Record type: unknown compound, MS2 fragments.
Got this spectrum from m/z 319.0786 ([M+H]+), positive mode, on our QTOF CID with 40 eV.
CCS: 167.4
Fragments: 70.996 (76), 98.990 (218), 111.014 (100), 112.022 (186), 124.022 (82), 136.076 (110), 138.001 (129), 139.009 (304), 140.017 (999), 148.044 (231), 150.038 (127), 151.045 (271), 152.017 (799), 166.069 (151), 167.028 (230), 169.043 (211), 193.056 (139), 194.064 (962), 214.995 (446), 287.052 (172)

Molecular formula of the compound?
C12H18N2O4S2
What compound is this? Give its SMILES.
COC(=O)c1nc(CCNS(=O)(=O)C2(C)CC2)sc1C
